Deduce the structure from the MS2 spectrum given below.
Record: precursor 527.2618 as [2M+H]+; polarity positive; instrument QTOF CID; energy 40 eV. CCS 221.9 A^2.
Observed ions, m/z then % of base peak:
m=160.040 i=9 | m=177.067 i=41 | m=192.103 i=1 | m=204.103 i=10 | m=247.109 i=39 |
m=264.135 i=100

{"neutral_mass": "263.1270", "precursor_ion": "C26H35N6O6+", "fragments": "264.135 C13H18N3O3+; 247.109 C13H15N2O3+; 204.103 C12H14NO2+; 177.067 C9H9N2O2+; 160.040 C9H6NO2+", "formula": "C13H17N3O3", "rdbe": "7", "groups": "amide, urea, benzene ring, morpholine", "smiles": "c1cc(C(=O)N2CCOCC2)ccc1CNC(N)=O"}
